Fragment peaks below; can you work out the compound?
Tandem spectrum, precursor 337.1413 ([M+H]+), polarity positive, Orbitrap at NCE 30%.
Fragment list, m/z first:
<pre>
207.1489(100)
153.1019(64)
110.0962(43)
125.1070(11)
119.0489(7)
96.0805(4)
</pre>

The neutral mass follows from [M+H]+ as 337.1413 - 1.0073 = 336.1340 Da.
Formula: C16H21ClN4O2, -3.8 ppm, RDBE 8 (one of 33 candidates at 5 ppm).
Here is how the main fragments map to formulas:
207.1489 C12H19N2O+, loss of C4H3ClN2O
153.1019 C8H13N2O+, loss of C8H9ClN2O
125.1070 C7H13N2+, loss of C9H9ClN2O2
119.0489 C8H7O+, loss of C8H15ClN4O
110.0962 C7H12N+, loss of C9H10ClN3O2
96.0805 C6H10N+, loss of C10H12ClN3O2
Parts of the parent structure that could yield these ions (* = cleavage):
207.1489 *C1CCN(C2CCN(C3CC3)C2=O)CC1
Hence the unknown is O=C1C(N2CCC(Oc3ncc(Cl)cn3)CC2)CCN1C1CC1, corresponding to C16H21ClN4O2.
